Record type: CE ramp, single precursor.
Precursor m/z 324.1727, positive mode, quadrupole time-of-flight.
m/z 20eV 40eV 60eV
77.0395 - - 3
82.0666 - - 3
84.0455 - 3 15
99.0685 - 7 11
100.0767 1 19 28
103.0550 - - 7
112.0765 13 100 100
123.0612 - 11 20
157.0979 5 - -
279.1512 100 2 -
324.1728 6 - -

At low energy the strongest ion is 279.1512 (C15H20FN2O2+), but at high energy 112.0765 (C6H10NO+) outgrows it.
adduct	[M+H]+
formula	C16H22FN3O3
name	(2R,3S)-4-({[(3-fluoro-4-methylphenyl)methyl]carbamoyl}methyl)-2-methylmorpholine-3-carboxamide
smiles	Cc1ccc(CNC(=O)CN2CCOC(C)C2C(N)=O)cc1F
